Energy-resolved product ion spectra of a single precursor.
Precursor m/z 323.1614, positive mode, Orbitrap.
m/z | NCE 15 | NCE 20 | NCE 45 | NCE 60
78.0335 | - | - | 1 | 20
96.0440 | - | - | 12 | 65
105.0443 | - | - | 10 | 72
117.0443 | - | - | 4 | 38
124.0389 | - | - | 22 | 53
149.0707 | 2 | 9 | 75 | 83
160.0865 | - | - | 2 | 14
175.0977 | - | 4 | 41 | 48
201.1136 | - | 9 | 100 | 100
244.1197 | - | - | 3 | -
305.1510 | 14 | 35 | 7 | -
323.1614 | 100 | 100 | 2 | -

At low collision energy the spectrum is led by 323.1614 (C17H19N6O+); at high energy, 201.1136 (C11H13N4+) takes over.
1. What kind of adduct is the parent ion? [M+H]+
2. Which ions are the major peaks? 305.1510 C17H17N6+, 201.1136 C11H13N4+, 175.0977 C9H11N4+, 160.0865 C9H10N3+, 149.0707 C8H9N2O+, 117.0443 C7H5N2+, 105.0443 C6H5N2+, 78.0335 C5H4N+
3. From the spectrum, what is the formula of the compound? C17H18N6O
4. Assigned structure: Cc1nc(NCCNC(=O)c2ccccn2)cc(-n2cccc2)n1
